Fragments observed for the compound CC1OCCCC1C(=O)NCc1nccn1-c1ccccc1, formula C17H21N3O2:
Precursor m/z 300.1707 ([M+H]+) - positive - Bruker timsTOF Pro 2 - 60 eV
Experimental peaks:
77.0394  8
89.0397  3
103.0551  28
104.0502  7
116.0505  13
117.0580  9
128.0502  3
130.0662  50
155.0610  9
156.0691  64
157.0768  100
